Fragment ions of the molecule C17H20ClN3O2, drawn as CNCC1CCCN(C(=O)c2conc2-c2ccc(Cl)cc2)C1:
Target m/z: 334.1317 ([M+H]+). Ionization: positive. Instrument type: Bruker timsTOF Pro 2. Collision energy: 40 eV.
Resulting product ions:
strong (>30%): 178.006 [C9H5ClNO+] 206.001 [C10H5ClNO2+]
medium (5-30%): 98.098 [C6H12N+] 150.011 [C8H5ClN+]
weak (<5%): 96.082 [C6H10N+] 111.001 [C6H4Cl+] 129.140 [C7H17N2+] 180.022 [C9H7ClNO+] 208.017 [C10H7ClNO2+]
